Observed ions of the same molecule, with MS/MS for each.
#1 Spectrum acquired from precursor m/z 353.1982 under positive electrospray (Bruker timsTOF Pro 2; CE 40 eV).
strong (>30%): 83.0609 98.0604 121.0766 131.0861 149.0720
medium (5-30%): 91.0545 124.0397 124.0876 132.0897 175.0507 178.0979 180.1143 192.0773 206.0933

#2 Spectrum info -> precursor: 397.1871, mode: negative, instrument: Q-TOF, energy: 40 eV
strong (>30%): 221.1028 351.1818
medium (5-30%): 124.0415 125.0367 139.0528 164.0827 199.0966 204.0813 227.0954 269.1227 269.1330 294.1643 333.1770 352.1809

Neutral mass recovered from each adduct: 352.1909 from 353.1982 as [M+H]+, 352.1889 from 397.1871 as [M+HCOO]-.
Q: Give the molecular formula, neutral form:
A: C20H24N4O2
Q: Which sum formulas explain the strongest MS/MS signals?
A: from the [M+H]+ precursor, 149.0720 C8H9N2O+; 131.0861 C10H11+; 121.0766 C7H9N2+; 98.0604 C5H8NO+; 83.0609 C4H7N2+
Q: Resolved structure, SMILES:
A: CN1C(=O)CC(C(=O)NC2(C)Cc3ccccc3C2)C1c1nccn1C
